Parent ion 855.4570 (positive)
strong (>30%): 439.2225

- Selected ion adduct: [2M+Na]+
- What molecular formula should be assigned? C21H29FN6O2
- Instrument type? Bruker timsTOF Pro 2
- Energy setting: 40 eV
- CCS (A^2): 286.5
